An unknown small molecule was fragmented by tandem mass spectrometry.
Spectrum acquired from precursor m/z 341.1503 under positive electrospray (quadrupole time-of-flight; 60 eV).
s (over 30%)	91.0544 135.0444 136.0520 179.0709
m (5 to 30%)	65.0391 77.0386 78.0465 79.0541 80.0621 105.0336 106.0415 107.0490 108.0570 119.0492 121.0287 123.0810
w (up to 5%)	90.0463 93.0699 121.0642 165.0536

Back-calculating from [M+H]+, 341.1503 - 1.0073 yields a neutral mass of 340.1430 Da.
Searched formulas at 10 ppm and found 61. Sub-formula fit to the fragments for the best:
C12H20N8O2S +0.1 ppm, 100%
C16H21FN2O5 -1.3 ppm, 100%
C19H20N2O4 +2.1 ppm, 100%
C17H25O5P -2.8 ppm, 100%
C18H25ClO4 -3.3 ppm, 100%
No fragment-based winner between C19H20N2O4 and C17H25O5P; C19H20N2O4 is assigned (+2.1 ppm, RDBE 11).
Diagnostic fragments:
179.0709 C10H11O3+, loss of C9H10N2O
136.0520 C8H8O2+, loss of C11H13N2O2
135.0444 C8H7O2+, loss of C11H14N2O2; methylenedioxybenzyl or methoxybenzoyl
108.0570 C7H8O+, loss of C12H13N2O3
106.0415 C7H6O+, loss of C12H15N2O3
91.0544 C7H7+, loss of C12H14N2O4; benzyl/tropylium
77.0386 C6H5+, loss of C13H16N2O4; phenyl
Possible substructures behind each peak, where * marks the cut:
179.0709 *C(=O)c1ccc(OC)c(OC)c1C
Verdict: c1cc(OC)c(OC)c(C)c1C(=O)Nc1ccc2c(c1)CCNC2=O (formula C19H20N2O4).
